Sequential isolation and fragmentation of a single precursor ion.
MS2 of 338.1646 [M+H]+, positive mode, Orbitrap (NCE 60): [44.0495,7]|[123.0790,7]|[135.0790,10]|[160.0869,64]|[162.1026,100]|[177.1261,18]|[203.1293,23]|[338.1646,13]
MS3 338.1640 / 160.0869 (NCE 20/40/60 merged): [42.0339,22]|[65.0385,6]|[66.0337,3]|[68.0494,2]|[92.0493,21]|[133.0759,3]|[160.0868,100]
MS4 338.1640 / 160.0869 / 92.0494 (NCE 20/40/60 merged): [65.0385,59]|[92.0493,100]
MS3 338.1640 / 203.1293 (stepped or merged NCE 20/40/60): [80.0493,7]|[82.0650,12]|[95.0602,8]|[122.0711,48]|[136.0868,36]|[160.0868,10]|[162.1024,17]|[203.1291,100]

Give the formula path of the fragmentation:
C15H24N5O2S+, minus C6H14N2O2S gives C9H10N3+, minus C3H4N2 gives C6H6N+
C15H24N5O2S+, minus C4H9NO2S gives C11H15N4+
1. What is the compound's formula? C15H23N5O2S
2. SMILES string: Cc1cc(N2CC3CN(S(=O)(=O)N4CCCC4)CC3C2)ncn1
